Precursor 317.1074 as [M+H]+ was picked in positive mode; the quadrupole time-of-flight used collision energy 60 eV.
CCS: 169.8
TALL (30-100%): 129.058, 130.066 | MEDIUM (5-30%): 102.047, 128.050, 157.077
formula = C15H16N4O2S
smiles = CCn1cc(S(=O)(=O)N(C)c2ccc3ccccc3n2)cn1
